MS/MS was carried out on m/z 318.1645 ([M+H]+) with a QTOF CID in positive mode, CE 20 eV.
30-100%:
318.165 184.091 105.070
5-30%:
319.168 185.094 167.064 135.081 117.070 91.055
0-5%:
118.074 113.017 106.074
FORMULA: C17H23N3OS
SMILES: OCCC(NC1CCN(c2nccs2)CC1)c1ccccc1
